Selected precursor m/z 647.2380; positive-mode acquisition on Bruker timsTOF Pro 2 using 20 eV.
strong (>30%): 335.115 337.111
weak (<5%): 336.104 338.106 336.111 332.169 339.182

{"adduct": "[2M+Na]+", "formula": "C15H21ClN2O3"}
